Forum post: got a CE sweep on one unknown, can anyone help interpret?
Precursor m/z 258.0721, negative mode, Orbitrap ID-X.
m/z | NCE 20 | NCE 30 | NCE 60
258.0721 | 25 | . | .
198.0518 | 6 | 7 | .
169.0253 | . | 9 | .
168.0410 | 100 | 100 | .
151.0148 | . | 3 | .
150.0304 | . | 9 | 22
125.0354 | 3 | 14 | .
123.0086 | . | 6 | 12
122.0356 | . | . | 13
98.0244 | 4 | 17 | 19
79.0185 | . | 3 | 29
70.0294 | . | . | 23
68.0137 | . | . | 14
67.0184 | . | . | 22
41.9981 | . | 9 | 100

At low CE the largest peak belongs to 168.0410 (C6H6N3O3-); by high CE, 41.9981 (CNO-) is largest.
ADDUCT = [M-H]-
FORMULA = C9H13N3O6
SMILES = NC(=O)c1n[nH]c(C2OC(CO)C(O)C2O)c1O
NAME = Pyrazofurin
